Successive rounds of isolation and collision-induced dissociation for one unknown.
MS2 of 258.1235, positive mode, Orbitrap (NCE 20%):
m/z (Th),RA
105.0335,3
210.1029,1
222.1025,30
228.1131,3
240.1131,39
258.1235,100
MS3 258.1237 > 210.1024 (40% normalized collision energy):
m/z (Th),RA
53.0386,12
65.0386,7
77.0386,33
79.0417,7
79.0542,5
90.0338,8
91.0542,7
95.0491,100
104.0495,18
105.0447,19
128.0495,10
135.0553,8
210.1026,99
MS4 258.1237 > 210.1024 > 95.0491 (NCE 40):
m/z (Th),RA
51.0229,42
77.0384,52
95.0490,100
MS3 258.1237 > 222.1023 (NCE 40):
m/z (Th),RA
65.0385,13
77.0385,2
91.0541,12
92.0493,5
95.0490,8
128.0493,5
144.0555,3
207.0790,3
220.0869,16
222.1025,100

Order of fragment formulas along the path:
C14H16N3O2+ -(CH4O2)-> C13H12N3+
C14H16N3O2+ -(H4O2)-> C14H12N3+
ADDUCT: [M+H]+
FORMULA: C14H15N3O2
NAME: N-[3-(oxolan-2-yl)-1H-pyrazol-5-yl]benzamide
SMILES: O=C(Nc1cc(C2CCCO2)n[nH]1)c1ccccc1
